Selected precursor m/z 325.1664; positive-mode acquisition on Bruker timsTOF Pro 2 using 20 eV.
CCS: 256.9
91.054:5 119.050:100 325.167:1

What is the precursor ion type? [M+H]+
Formulas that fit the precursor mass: C18H20N4O2 (+1.5 ppm), C15H24ClF3N2 (+3.4 ppm), C13H26FN2O4P (-7.1 ppm); 35 CHNOPSFCl formulas within 10 ppm
Based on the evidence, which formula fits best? C18H20N4O2
Fragment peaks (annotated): 119.050 C8H7O+, 91.054 C7H7+
Detected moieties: amide, benzene ring, piperidine, pyrimidine
Best-matching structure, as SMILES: c1ccc(C)c(C(=O)NC2CCN(C(=O)c3cncnc3)CC2)c1
